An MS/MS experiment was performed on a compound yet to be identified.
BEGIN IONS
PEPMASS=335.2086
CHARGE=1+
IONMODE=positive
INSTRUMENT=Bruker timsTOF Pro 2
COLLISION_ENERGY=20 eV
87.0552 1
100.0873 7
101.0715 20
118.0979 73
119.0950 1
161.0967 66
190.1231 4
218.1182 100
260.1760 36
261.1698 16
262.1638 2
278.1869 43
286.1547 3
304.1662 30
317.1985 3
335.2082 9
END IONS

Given [M+H]+, one obtains M = 335.2086 - 1.0073 = 334.2013 Da.
The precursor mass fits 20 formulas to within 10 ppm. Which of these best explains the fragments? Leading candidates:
C10H26N10OS +0.4 ppm, 78%
C17H26N4O3 +2.5 ppm, 99%
C12H27ClN8O +5.1 ppm, 77%
C11H27N8O2P +5.6 ppm, 83%
C10H23FN10O2 +7.1 ppm, 99%
Equal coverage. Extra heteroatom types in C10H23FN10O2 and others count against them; C17H26N4O3 stands (+2.5 ppm, RDBE 7).
Formulas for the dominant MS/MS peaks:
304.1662 C16H22N3O3+, loss of methylamine (CH5N)
278.1869 C15H24N3O2+, loss of C2H3NO
261.1698 C14H21N4O+, loss of C3H6O2
260.1760 C15H22N3O+, loss of C2H5NO2
218.1182 C13H16NO2+, loss of C4H11N3O
161.0967 C11H13O+, loss of C6H14N4O2
118.0979 C4H12N3O+, loss of C13H15NO2
101.0715 C4H9N2O+, loss of C13H18N2O2
100.0873 C4H10N3+, loss of C13H17NO3
Top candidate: 2-[(4-tert-butylphenyl)formamido]-N-{2-[(methylcarbamoyl)amino]ethyl}acetamide, C17H26N4O3, SMILES CNC(=O)NCCNC(=O)CNC(=O)c1ccc(C(C)(C)C)cc1
